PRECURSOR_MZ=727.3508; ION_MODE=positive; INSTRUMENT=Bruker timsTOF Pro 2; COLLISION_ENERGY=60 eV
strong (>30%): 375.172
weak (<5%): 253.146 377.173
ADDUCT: [2M+Na]+
FORMULA: C18H28N2O3S
SMILES: CC(C)NS(=O)(=O)Cc1ccccc1CNC(=O)C1CCCCC1
NAME: N-[(2-{[(propan-2-yl)sulfamoyl]methyl}phenyl)methyl]cyclohexanecarboxamide
